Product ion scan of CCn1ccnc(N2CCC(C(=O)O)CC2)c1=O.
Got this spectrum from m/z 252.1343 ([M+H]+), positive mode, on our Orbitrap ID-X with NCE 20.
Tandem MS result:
>30%: 206.1289 [C11H16N3O+]	234.1239 [C12H16N3O2+]	252.1344 [C12H18N3O3+]. 5-30%: 152.0818 [C7H10N3O+].
